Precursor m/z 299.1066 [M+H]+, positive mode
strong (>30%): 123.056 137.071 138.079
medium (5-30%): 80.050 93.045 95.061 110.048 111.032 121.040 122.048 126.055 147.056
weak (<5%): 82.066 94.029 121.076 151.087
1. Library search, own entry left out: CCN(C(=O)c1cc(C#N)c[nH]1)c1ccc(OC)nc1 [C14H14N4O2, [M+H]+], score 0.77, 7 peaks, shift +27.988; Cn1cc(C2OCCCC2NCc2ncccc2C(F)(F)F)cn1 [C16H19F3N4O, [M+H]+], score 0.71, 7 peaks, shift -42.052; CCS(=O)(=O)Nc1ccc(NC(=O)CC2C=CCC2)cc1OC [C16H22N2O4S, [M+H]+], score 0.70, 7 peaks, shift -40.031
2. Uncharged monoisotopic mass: 298.0987
3. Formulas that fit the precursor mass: C13H18N2O4S (+2.0 ppm), C8H13F3N6O3 (-2.7 ppm), C13H19ClN4S (-8.6 ppm); 43 CHNOPSFCl formulas within 10 ppm
4. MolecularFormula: C13H18N2O4S
5. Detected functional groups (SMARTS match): amide, sulfone, methoxy, pyridine
6. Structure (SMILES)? C(C)N(C(=O)C1CCS(=O)(=O)C1)c1ccc(OC)nc1
7. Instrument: Bruker timsTOF Pro 2
8. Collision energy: 60 eV
9. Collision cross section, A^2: 167.0
